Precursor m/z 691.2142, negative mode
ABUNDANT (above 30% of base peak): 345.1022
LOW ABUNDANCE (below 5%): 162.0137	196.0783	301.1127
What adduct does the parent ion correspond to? [2M-H]-. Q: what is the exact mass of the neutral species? 346.1100. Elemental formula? C16H18N4O3S. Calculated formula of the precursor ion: C32H35N8O6S2-. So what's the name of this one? 3-{1-[2-(pyrimidin-2-yl)-1,3-thiazole-4-carbonyl]piperidin-3-yl}propanoic acid. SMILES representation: c1ccnc(-c2nc(C(=O)N3CCCC(CCC(=O)O)C3)cs2)n1. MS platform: Bruker timsTOF Pro 2. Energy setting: 40 eV. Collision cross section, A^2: 244.4.
